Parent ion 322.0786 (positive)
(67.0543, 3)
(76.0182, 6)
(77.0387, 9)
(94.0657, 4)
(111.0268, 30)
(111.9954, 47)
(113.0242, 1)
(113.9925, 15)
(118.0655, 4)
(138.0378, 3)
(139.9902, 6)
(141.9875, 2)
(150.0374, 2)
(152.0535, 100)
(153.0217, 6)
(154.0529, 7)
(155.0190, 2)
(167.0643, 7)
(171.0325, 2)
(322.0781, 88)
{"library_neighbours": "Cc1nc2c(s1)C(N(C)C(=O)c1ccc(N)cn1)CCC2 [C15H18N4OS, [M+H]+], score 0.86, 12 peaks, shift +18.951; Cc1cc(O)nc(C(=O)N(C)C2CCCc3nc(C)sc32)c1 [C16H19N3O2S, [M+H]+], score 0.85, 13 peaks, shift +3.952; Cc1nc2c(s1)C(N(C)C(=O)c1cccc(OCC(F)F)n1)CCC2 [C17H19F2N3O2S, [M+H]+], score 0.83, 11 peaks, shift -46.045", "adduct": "[M+H]+", "formula": "C15H16ClN3OS", "fragments": "167.0643 C8H11N2S+, 152.0535 C8H10NS+, 111.9954 C5H3ClN+, 111.0268 C6H7S+, 76.0182 C5H2N+", "smiles": "Cc1nc2c(s1)C(N(C)C(=O)c1ncccc1Cl)CCC2", "instrument": "Bruker timsTOF Pro 2", "collision_energy": "20/40/60 eV combined", "ccs": "171.1"}
